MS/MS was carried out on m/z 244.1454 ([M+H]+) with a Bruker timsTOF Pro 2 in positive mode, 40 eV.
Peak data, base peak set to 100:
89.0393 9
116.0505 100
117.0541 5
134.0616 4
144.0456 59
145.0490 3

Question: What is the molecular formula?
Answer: C14H17N3O
Question: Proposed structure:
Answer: CC1CN(C(=O)c2cccc3cc[nH]c23)CCN1
Question: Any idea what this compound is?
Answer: 7-[(3R)-3-methylpiperazine-1-carbonyl]-1H-indole
